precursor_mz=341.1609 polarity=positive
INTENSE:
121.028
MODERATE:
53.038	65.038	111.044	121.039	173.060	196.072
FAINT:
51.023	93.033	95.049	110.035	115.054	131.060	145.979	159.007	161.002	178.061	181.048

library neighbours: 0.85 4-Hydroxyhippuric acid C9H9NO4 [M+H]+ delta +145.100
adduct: [M+H]+
neutral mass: 340.1535
candidate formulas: C18H20N4O3 (+0.2 ppm), C16H22F2N4S (+0.9 ppm), C15H29FO3S2 (-1.7 ppm), C11H20N10OS (-1.8 ppm), C12H26Cl2N6O (-2.6 ppm); 26 CHNOPSFCl formulas within 5 ppm
formula: C18H20N4O3
smiles: C#CCCOc1ccc(C(=O)Nc2c(C(N)=O)n[nH]c2C(C)C)cc1
instrument: Orbitrap ID-X
collision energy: NCE 60%
